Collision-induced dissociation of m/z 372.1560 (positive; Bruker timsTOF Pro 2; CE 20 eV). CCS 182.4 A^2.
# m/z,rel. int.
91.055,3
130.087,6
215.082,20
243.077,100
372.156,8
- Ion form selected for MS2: [M+H]+
- Candidate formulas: C19H21N3O5 (+1.6 ppm), C11H26ClN7O3S (-5.2 ppm), C16H22F5NO3 (-8.8 ppm); 83 CHNOPSFCl formulas within 10 ppm
- Composition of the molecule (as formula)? C19H21N3O5
- Can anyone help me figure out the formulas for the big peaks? 243.077 C13H11N2O3+, 215.082 C12H11N2O2+, 130.087 C6H12NO2+, 91.055 C7H7+
- Canonical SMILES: O=C(O)C1CCCN(C(=O)Cn2c(=O)ccn(Cc3ccccc3)c2=O)C1
